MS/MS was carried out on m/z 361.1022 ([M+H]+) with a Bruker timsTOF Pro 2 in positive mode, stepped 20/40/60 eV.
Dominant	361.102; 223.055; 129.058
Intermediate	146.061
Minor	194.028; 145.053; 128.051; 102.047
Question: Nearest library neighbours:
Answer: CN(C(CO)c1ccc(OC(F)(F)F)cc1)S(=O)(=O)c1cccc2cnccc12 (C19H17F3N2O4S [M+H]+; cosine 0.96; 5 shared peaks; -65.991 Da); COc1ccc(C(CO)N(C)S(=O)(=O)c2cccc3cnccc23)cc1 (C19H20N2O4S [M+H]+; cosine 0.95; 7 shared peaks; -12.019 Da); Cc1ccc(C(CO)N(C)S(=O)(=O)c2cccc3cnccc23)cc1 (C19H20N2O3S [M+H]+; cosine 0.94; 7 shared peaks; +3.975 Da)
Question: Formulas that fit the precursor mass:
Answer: C12H25ClN2O4S2 (+1.4 ppm), C18H17FN2O3S (+1.5 ppm), C12H18Cl2N8O (-8.7 ppm), C16H25O3PS2 (-9.3 ppm), C15H27Cl2FS2 (+9.4 ppm); 123 CHNOPSFCl formulas within 10 ppm
Question: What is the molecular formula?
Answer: C18H17FN2O3S
Question: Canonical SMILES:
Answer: CN(C(CO)c1ccc(F)cc1)S(=O)(=O)c1cccc2cnccc12
